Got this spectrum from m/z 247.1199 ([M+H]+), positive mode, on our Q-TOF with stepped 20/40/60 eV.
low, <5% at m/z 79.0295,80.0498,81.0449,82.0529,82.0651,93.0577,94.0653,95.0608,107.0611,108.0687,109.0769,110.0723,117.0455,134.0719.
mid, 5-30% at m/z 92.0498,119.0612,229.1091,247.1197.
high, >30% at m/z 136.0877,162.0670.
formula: C12H14N4O2
smiles: O=C(NCC#CCO)Nc1ccc(C2CC2)nn1
